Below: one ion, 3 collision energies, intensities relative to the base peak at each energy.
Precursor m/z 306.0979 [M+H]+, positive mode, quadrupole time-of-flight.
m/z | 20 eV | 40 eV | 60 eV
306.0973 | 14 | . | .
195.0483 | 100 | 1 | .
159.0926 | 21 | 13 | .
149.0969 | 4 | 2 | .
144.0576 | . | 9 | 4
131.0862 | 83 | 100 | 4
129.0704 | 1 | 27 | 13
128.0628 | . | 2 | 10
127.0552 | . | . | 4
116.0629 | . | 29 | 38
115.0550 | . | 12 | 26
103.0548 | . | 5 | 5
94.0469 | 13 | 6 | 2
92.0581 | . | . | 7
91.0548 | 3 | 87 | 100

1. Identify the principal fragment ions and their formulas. 129.0704 C10H9+; 94.0469 C3H6F2N+; 91.0548 C7H7+
2. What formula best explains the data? C13H17F2NO3S
3. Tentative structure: C1CCCc2ccc(S(=O)(=O)NCC(F)(F)CO)cc21
